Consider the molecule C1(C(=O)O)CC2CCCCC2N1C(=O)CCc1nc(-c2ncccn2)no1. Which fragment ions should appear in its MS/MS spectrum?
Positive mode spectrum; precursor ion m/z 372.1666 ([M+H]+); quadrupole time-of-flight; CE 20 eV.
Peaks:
121.0513   6 (C5H5N4+), 124.1125   19 (C8H14N+), 170.1182   8 (C9H16NO2+), 175.0620   3 (C8H7N4O+), 203.0568   46 (C9H7N4O2+), 326.1618   100 (C17H20N5O2+), 354.1572   9 (C18H20N5O3+), 372.1674   69 (C18H22N5O4+)
